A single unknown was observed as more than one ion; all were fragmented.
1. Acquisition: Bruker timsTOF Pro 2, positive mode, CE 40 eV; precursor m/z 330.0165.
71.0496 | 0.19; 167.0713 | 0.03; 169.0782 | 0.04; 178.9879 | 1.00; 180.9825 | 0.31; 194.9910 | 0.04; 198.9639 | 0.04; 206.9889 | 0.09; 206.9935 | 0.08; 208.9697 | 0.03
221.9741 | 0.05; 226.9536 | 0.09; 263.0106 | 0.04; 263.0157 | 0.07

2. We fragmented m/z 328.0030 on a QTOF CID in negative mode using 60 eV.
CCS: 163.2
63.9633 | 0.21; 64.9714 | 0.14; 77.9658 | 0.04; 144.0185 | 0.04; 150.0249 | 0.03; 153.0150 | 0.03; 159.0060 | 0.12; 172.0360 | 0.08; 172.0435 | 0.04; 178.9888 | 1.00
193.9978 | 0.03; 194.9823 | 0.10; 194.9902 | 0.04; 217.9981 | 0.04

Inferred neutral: 329.0092 from 330.0165 as [M+H]+, 329.0103 from 328.0030 as [M-H]-
Question: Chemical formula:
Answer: C11H11ClF3NO3S
Question: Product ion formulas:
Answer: from the [M-H]- precursor, 178.9888 C7H3ClF3-; 150.0249 C4H8NO3S-; 77.9658 NO2S-; 64.9714 HO2S-; 63.9633 O2S-
Question: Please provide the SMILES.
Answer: O=S(=O)(NC1CCOC1)c1ccc(Cl)c(C(F)(F)F)c1
